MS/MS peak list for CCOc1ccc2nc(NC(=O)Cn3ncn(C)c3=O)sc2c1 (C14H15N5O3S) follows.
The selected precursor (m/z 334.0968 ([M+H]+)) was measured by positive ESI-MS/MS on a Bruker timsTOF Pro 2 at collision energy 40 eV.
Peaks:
x=100.052 rel=45 ann=C3H6N3O+
x=112.051 rel=999 ann=C4H6N3O+
x=152.017 rel=35 ann=C7H6NOS+
x=166.020 rel=37
x=167.028 rel=294 ann=C7H7N2OS+
x=178.032 rel=27 ann=C9H8NOS+
x=179.028 rel=116 ann=C8H7N2OS+
x=193.008 rel=33 ann=C8H5N2O2S+
x=195.059 rel=513 ann=C9H11N2OS+
x=205.044 rel=126 ann=C10H9N2OS+
x=207.059 rel=194 ann=C10H11N2OS+
x=221.039 rel=91 ann=C10H9N2O2S+
x=248.049 rel=57
